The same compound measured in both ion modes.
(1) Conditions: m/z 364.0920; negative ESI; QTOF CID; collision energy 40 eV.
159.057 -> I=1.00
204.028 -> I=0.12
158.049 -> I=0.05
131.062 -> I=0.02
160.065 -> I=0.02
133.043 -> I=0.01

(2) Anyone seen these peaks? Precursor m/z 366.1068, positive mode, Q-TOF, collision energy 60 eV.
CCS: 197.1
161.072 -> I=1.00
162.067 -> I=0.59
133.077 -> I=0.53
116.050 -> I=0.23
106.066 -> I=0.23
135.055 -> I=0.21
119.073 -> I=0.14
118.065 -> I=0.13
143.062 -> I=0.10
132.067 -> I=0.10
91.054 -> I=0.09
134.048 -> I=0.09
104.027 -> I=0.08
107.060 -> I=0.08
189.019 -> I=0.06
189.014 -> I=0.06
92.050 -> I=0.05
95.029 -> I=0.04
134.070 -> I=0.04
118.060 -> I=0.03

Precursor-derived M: 365.0993 from 364.0920 as [M-H]-; 365.0995 from 366.1068 as [M+H]+.
Q: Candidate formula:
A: C17H14F3N3O3
Q: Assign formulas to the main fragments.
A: from the [M+H]+ precursor, 135.055 C7H7N2O+; 119.073 C8H9N+; 118.065 C8H8N+; 116.050 C8H6N+; 91.054 C7H7+
Q: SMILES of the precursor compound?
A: CC(NC(=O)c1ccc(OC(F)(F)F)cc1)c1ccc2[nH]c(=O)[nH]c2c1
